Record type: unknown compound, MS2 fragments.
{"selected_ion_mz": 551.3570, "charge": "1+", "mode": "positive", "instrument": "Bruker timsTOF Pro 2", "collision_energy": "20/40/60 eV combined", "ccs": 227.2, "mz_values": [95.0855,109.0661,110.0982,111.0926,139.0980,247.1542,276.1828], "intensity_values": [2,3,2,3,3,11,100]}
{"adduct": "[2M+H]+", "formula": "C14H21N5O", "smiles": "N1CC2(CCCC2)C1C(=O)N1CCCn2nncc2C1"}
